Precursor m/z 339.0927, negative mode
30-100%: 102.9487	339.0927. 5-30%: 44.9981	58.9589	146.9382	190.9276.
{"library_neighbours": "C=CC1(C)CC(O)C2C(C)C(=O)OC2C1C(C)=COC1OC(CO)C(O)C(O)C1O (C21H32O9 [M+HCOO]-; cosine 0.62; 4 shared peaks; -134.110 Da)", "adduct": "[M+Cl]-", "formula": "C16H20N2O2S", "smiles": "O=C(NCCc1ccccc1)NCCC(O)c1ccsc1", "instrument": "Orbitrap ID-X, MSn scans merged into one pseudo-MS2", "collision_energy": "NCE 15/20/40/60 merged"}
